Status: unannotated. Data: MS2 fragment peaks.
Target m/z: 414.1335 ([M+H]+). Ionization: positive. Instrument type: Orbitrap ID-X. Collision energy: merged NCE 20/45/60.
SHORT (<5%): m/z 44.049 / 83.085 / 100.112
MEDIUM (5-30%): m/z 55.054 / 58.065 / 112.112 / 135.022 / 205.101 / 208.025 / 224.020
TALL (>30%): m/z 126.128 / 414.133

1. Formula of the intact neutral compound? C18H27N3O2S3
2. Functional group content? tertiary amine, sulfonamide, piperidine, thiophene, thiazole
3. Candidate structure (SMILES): CC(C)c1csc(-c2ccc(S(=O)(=O)NCCN3CCCCC3C)s2)n1
4. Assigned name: N-[2-(2-METHYLPIPERIDIN-1-YL)ETHYL]-5-[4-(PROPAN-2-YL)-1,3-THIAZOL-2-YL]THIOPHENE-2-SULFONAMIDE
